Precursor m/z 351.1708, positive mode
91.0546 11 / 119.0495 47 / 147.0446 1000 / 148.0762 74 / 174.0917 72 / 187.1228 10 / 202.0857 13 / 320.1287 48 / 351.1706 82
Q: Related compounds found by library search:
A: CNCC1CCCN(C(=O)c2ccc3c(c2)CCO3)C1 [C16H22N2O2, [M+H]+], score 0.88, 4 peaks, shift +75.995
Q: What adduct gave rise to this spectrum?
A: [M+H]+
Q: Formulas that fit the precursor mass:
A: C21H22N2O3 (+1.4 ppm), C15H27ClN2O5 (+7.6 ppm), C19H21F3N2O (+8.4 ppm); 56 CHNOPSFCl formulas within 10 ppm
Q: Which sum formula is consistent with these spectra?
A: C21H22N2O3
Q: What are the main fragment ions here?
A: 320.1287 C20H18NO3+; 174.0917 C11H12NO+; 148.0762 C9H10NO+; 147.0446 C9H7O2+; 119.0495 C8H7O+
Q: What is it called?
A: N-cyclopropyl-N-{[4-(methylcarbamoyl)phenyl]methyl}-1,3-dihydro-2-benzofuran-5-carboxamide
Q: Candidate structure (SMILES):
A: CNC(=O)c1ccc(CN(C(=O)c2ccc3c(c2)COC3)C2CC2)cc1
Q: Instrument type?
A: Bruker timsTOF Pro 2
Q: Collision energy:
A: 20 eV
Q: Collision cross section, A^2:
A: 187.8
